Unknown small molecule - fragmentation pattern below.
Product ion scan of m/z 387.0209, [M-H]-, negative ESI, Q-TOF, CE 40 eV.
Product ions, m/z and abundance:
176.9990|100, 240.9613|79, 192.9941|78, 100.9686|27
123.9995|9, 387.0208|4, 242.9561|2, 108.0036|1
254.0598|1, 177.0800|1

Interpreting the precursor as [M-H]- gives M = 387.0209 + 1.0073, i.e. 388.0282 Da.
Accurate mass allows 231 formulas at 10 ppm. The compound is C14H11F3N4O2S2 (+1.6 ppm, 10 rings plus double bonds).
Assigned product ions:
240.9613 C7H4F3O2S2-, loss of C7H6N4
176.9990 C7H4F3S-, loss of C7H6N4O2S
100.9686 CF3S-, loss of C13H10N4O2S
Taken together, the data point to N-{7-methyl-[1,2,4]triazolo[4,3-a]pyridin-3-yl}-4-[(trifluoromethyl)sulfanyl]benzene-1-sulfonamide (C14H11F3N4O2S2; Cc1ccn2c(NS(=O)(=O)c3ccc(SC(F)(F)F)cc3)nnc2c1).
